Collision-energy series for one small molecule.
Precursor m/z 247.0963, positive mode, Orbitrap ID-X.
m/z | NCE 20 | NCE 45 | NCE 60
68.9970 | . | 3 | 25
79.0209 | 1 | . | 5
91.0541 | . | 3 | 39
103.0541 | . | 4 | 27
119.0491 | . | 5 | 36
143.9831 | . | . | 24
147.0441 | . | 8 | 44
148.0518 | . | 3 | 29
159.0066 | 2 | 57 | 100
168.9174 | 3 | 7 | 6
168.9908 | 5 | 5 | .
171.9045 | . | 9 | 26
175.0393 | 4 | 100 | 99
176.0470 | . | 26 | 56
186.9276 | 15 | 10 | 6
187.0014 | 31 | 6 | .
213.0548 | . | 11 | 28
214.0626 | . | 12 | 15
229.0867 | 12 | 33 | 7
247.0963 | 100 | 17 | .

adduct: [M+H]+
fragments: 229.0867 C14H13O3+; 214.0626 C13H10O3+; 213.0548 C13H9O3+; 176.0470 C10H8O3+; 175.0393 C10H7O3+; 148.0518 C9H8O2+; 147.0441 C9H7O2+; 119.0491 C8H7O+
formula: C14H14O4
class: Furanocoumarins
smiles: CC(C)(O)C1Cc2cc3ccc(=O)oc3cc2O1
name: Marmesin
